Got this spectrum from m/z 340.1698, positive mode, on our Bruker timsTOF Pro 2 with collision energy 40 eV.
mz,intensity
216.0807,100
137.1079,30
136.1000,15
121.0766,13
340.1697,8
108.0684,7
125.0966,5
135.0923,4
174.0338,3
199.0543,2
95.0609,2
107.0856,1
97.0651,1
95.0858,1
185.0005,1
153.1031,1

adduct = [M+H]+
precursor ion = C16H26N3O3S+
formula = C16H25N3O3S
rdbe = 6
name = N-{7,7-dimethyl-2-oxabicyclo[3.2.0]heptan-6-yl}-2-methyl-4,5,6,7-tetrahydro-2H-indazole-3-sulfonamide
smiles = Cn1nc2c(c1S(=O)(=O)NC1C3CCOC3C1(C)C)CCCC2
